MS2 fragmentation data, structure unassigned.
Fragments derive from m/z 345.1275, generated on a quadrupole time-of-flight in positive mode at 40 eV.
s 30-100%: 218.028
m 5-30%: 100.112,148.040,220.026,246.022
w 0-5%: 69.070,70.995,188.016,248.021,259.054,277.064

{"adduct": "[M+H]+", "formula": "C18H20N2O3S", "groups": "amide; benzene ring; thiazole", "smiles": "c1(-c2ccc3c(c2)OCO3)nc(CC(=O)N(C)C2CCCC2)cs1"}
